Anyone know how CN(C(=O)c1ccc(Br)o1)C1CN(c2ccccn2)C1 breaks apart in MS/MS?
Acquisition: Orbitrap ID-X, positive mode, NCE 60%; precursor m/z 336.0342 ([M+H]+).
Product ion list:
strong (>30%): 133.0757 [C8H9N2+]
medium (5-30%): 96.0441 [C5H6NO+] 172.9232 [C5H2BrO2+] 134.0598 [C8H8NO+] 107.0601 [C6H7N2+] 185.9549 [C6H5BrNO+] 132.0680 [C8H8N2+] 228.1133 [C13H14N3O+]
